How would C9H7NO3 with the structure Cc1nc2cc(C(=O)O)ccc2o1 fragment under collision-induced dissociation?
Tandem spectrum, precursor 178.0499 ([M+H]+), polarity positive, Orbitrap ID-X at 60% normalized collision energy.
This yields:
**+++, 30-100%** 65.039, 86.003, 132.045
**++, 5-30%** 53.039, 81.034, 104.050, 109.029, 111.044
